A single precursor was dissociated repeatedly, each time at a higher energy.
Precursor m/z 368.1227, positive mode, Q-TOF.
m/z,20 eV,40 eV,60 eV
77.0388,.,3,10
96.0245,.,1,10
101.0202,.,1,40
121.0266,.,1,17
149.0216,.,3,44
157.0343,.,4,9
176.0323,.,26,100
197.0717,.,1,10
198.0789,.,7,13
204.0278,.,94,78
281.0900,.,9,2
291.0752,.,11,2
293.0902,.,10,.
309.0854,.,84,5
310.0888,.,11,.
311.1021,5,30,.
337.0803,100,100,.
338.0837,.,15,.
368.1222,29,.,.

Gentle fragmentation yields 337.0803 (C16H12F3N2O3+) as the main ion, while stronger fragmentation makes 176.0323 (C7H5F3NO+) the main ion.
Selected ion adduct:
[M+H]+
Assigned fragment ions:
337.0803 C16H12F3N2O3+, 311.1021 C15H14F3N2O2+, 309.0854 C15H12F3N2O2+, 293.0902 C15H12F3N2O+, 204.0278 C8H5F3NO2+, 198.0789 C12H10N2O+, 176.0323 C7H5F3NO+, 77.0388 C6H5+
Identify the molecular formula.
C17H16F3N3O3
Deduced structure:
CNC(=O)c1ccc(C)c(NC(=O)c2ccnc(OCC(F)(F)F)c2)c1
Known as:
N-[2-methyl-5-(methylcarbamoyl)phenyl]-2-(2,2,2-trifluoroethoxy)pyridine-4-carboxamide
